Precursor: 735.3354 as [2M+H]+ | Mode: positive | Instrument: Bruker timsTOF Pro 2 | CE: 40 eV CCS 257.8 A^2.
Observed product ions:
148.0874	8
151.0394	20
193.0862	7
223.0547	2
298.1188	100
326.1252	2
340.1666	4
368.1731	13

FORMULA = C19H21N5O3
PRECURSOR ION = C38H43N10O6+
SMILES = c1(OC(C)C)cc(OC)ccc1C(=O)Nc1cc(-n2cnnn2)ccc1C
